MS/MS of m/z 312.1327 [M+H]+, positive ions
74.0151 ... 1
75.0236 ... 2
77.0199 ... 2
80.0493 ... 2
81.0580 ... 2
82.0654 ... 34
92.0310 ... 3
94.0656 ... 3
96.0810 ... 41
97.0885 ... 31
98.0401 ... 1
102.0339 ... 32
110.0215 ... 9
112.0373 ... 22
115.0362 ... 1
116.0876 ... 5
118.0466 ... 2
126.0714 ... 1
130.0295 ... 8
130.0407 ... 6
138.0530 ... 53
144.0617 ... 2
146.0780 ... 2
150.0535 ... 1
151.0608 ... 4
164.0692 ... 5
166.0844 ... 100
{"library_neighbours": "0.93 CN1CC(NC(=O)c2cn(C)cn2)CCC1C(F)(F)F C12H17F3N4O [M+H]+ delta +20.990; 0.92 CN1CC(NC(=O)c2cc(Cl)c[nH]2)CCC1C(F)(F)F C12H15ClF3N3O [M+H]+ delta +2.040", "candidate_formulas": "C10H14FN9O2 (-0.1 ppm), C15H16F3N3O (+2.8 ppm), C14H27Cl2NS (+4.2 ppm), C8H19FN7O3P (-5.4 ppm), C11H23FN3O2PS (+6.9 ppm); 35 CHNOPSFCl formulas within 10 ppm", "formula": "C15H16F3N3O", "fragments": "166.0844 C7H11F3N+; 138.0530 C5H7F3N+; 112.0373 C3H5F3N+; 110.0215 C3H3F3N+; 102.0339 C7H4N+; 97.0885 C6H11N+; 96.0810 C6H10N+; 82.0654 C5H8N+", "smiles": "CN1CC(NC(=O)c2cccc(C#N)c2)CCC1C(F)(F)F", "instrument": "Bruker timsTOF Pro 2", "collision_energy": "60 eV", "ccs": "172.4"}
